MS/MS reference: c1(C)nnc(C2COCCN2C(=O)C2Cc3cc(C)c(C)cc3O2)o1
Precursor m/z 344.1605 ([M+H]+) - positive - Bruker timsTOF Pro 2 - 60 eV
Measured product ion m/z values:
S, 30-100% at m/z 86.0602 / 119.0862.
M, 5-30% at m/z 85.0397 / 91.0547 / 103.0551 / 104.0629 / 117.0705 / 147.0811.
W, 0-5% at m/z 77.0387 / 79.0549 / 93.0715 / 115.0551 / 132.0576.
